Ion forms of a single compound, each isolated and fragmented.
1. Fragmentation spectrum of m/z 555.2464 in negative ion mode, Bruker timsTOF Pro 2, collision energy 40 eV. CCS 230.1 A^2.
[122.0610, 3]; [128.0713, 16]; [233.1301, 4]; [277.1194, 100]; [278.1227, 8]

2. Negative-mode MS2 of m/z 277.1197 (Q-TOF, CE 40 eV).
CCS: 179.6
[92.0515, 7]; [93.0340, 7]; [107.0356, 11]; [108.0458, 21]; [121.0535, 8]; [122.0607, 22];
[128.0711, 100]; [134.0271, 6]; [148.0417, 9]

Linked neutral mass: 278.1268 from 555.2464 as [2M-H]-, 278.1270 from 277.1197 as [M-H]-
Best-fit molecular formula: C14H18N2O4. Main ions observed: from the [2M-H]- precursor, 277.1194 C14H17N2O4-; 233.1301 C13H17N2O2-; 128.0713 C6H10NO2-; 122.0610 C7H8NO-. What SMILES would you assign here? Cc1cccn(CC(=O)N2CCC(C(=O)O)CC2)c1=O. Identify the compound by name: 1-[2-(3-methyl-2-oxo-1,2-dihydropyridin-1-yl)acetyl]piperidine-4-carboxylic acid.
